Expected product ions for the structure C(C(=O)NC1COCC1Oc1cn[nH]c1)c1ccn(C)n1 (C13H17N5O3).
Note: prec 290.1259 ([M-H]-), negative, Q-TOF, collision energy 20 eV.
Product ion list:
+++ (above 30% of base peak): [82.0180	168.0779 [C7H10N3O2-]	290.1271 [C13H16N5O3-]]
++ (5-30%): [109.0410 [C5H5N2O-]	121.0405 [C6H5N2O-]	138.0670 [C6H8N3O-]	151.0510 [C7H7N2O2-]	180.0776 [C8H10N3O2-]]
+ (below 5%): [233.1037 [C11H13N4O2-]	235.1207]
CCS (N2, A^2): 164.1
